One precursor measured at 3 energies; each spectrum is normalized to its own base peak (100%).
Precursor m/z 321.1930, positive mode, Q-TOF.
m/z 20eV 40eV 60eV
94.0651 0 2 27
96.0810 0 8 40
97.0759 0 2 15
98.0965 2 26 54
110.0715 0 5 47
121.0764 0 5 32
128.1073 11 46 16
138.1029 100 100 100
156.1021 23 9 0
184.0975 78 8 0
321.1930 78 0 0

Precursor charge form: [M+H]+. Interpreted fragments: 184.0975 C9H14NO3+; 156.1021 C8H14NO2+; 138.1029 C7H12N3+; 128.1073 C7H14NO+; 121.0764 C7H9N2+; 110.0715 C5H8N3+; 98.0965 C6H12N+; 97.0759 C5H9N2+. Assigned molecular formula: C16H24N4O3. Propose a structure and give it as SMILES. COC1CCCCN(CC(=O)Nc2c3c(nn2C)CCC3)C1=O. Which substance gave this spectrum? 2-(3-methoxy-2-oxoazepan-1-yl)-N-{2-methyl-2H,4H,5H,6H-cyclopenta[c]pyrazol-3-yl}acetamide.
